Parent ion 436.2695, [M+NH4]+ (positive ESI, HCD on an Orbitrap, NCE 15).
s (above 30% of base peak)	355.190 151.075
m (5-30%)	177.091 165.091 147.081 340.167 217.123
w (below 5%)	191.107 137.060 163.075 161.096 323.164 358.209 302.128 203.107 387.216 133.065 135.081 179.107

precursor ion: C24H38NO6+
formula: C24H34O6
class: Dibenzylbutane lignans
np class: Shikimates and Phenylpropanoids; Lignans
name: Phyllanthin
smiles: O(C)c1ccc(CC(COC)C(COC)Cc2ccc(OC)c(OC)c2)cc1OC
main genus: Phyllanthus
